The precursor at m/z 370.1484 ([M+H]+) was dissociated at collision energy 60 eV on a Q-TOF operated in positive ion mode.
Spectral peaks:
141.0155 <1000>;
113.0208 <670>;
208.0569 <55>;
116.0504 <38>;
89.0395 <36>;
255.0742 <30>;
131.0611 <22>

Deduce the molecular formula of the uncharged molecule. C19H17F2N5O. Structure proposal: Cc1cccc(-c2nnnn2C2CC2C)c1NC(=O)c1cc(F)ccc1F.
